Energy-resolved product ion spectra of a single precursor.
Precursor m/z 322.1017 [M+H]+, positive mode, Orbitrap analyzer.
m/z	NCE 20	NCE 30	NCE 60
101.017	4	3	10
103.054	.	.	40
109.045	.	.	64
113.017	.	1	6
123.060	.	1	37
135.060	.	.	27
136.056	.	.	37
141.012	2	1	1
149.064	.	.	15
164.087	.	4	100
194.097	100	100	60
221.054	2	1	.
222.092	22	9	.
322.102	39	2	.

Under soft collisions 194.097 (C11H13FNO+) leads; under hard collisions 164.087 (C10H11FN+) leads.
Formula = C15H16FN3O2S
Smiles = O=C(CN1CCOC(c2cccc(F)c2)C1)Nc1nccs1
Name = 2-[2-(3-fluorophenyl)morpholin-4-yl]-N-(1,3-thiazol-2-yl)acetamide
